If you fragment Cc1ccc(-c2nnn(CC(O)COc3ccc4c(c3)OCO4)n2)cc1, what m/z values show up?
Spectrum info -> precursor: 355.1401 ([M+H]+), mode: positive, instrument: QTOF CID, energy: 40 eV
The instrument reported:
177.0555 249 = C10H9O3+; 161.0830 1000 = C8H9N4+; 147.0450 974 = C9H7O2+; 137.0239 564 = C7H5O3+; 133.0768 438; 119.0507 997 = C8H7O+; 118.0659 893; 91.0553 410 = C7H7+
